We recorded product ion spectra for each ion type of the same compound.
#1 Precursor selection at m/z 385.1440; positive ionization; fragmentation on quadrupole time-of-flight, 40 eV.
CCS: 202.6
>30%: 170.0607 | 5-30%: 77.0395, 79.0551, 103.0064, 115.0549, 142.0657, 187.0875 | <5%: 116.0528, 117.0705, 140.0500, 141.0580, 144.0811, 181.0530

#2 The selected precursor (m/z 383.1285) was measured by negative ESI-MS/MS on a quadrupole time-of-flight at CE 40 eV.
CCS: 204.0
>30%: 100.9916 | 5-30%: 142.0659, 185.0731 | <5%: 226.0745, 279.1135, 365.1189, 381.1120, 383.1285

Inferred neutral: 384.1367 from 385.1440 as [M+H]+, 384.1358 from 383.1285 as [M-H]-
{"formula": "C20H21ClN4O2", "fragments": "from the [M-H]- precursor, 142.0659 C10H8N-; 100.9916 C3H2ClN2-", "smiles": "n1cc(Cl)cn1CC1CC(O)C(NC(=O)c2ccc(C3(C#N)CC3)cc2)C1"}
